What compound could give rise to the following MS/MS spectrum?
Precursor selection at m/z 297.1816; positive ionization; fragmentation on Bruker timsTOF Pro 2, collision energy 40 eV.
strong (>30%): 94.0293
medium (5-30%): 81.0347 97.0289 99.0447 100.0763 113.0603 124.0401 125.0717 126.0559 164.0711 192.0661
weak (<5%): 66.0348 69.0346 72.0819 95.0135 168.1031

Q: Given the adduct [M+H]+, what is the neutral mass? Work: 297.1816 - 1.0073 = 296.1743 Da.
Filtering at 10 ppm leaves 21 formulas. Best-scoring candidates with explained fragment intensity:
C15H24N2O4 +2.4 ppm, 89%
C13H21FN6O -6.0 ppm, 55%
C8H21FN8O3 +7.6 ppm, 25%
C15H25ClN4 -8.3 ppm, 44%
m/z 124.0401: C6H6NO2+ (C15H24N2O4); unassigned (C13H21FN6O).
We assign C15H24N2O4, which fits the MS/MS peaks best (+2.4 ppm; RDBE = 5).
Breaking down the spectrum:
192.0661 C10H10NO3+, loss of C5H15NO
164.0711 C9H10NO2+, loss of C6H15NO2
126.0559 C6H8NO2+, loss of C9H17NO2
125.0717 C6H9N2O+, loss of C9H16O3
124.0401 C6H6NO2+, loss of C9H19NO2
113.0603 C6H9O2+, loss of C9H16N2O2
99.0447 C5H7O2+, loss of C10H18N2O2
97.0289 C5H5O2+, loss of C10H20N2O2
94.0293 C5H4NO+, loss of C10H21NO3
Best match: COC(=O)C1(CNC(=O)C2(C(=O)N(C)C(C)C)CC2)CC1 [C15H24N2O4]
